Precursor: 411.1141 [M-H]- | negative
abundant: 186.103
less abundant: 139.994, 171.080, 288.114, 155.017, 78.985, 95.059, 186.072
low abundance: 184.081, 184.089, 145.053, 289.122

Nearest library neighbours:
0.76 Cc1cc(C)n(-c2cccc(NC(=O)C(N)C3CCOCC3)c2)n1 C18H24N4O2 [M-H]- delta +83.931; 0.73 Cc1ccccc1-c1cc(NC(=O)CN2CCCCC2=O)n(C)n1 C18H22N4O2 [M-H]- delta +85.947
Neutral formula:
C20H20N4O4S
Identify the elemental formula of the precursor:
C20H19N4O4S-
Precursor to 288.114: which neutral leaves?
C2H5NO3S
Compute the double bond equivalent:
13
Elucidated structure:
Cc1cc(C)n(-c2cccc(NC(=O)c3ccc(S(=O)(=O)CC(N)=O)cc3)c2)n1
So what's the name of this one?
4-(carbamoylmethanesulfonyl)-N-[3-(3,5-dimethyl-1H-pyrazol-1-yl)phenyl]benzamide
Instrument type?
Bruker timsTOF Pro 2
Which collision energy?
60 eV
Collision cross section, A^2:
224.7
